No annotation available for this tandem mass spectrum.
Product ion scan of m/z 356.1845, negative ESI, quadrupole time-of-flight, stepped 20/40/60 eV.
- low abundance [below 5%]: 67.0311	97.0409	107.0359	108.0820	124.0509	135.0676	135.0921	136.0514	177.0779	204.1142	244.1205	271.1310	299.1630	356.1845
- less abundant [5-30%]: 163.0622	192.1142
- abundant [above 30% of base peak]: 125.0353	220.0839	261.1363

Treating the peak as [M-H]- leaves a neutral of 356.1845 + 1.0073 = 357.1918 Da.
formula_candidates=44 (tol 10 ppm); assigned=C17H23N7O2; error=+1.3 ppm; rdbe=10
Consistent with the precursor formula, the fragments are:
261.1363 C13H17N4O2-, loss of C4H5N3
220.0839 C9H10N5O2-, loss of C8H12N2
192.1142 C10H14N3O-, loss of C7H8N4O
163.0622 C7H7N4O-, loss of C10H15N3O
125.0353 C5H5N2O2-, loss of C12H17N5
Suggested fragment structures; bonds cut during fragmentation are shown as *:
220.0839 *C(=O)N1Cc2nnc(C)n2CC1C(=O)NC
192.1142 *CN(*)C(=O)c1ccnn1C1CCCC1
The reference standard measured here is 7-(1-cyclopentyl-1H-pyrazole-5-carbonyl)-N,3-dimethyl-5H,6H,7H,8H-[1,2,4]triazolo[4,3-a]pyrazine-6-carboxamide, C17H23N7O2, C1CCCC1n1nccc1C(=O)N1Cc2nnc(C)n2CC1C(=O)NC.
